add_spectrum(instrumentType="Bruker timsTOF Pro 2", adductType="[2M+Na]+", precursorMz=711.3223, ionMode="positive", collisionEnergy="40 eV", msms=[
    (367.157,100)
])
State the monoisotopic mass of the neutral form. 344.1671
Candidate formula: C18H24N4OS
